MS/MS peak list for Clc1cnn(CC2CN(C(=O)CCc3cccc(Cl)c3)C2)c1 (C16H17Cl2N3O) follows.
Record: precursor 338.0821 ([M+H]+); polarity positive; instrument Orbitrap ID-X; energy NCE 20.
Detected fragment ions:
Strong (above 30% of base peak) | 338.0820 [C16H18Cl2N3O+]
Medium (5-30%) | 173.0476	236.0837 [C13H15ClNO+]
Weak (below 5%) | 155.0369 [C7H8ClN2+]	172.0637 [C7H11ClN3+]
